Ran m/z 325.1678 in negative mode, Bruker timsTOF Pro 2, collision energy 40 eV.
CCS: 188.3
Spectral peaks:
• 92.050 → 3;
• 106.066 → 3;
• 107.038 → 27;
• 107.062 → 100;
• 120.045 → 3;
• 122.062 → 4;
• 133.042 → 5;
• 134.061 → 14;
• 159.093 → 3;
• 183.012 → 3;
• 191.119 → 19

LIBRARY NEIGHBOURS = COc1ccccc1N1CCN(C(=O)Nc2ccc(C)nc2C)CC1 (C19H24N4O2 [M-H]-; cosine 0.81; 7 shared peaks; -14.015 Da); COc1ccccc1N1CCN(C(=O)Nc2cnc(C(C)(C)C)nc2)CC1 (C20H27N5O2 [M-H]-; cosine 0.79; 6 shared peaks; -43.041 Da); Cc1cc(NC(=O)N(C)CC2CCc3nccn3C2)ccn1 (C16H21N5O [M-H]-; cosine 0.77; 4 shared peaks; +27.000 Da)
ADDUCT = [M-H]-
FORMULA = C18H22N4O2
FRAGMENTS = 191.119 C11H15N2O-, 134.061 C8H8NO-, 107.062 C6H7N2-
GROUPS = methoxy, aniline nitrogen, urea, benzene ring, pyridine, piperazine
SMILES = COc1ccccc1N1CCN(C(=O)Nc2ccnc(C)c2)CC1
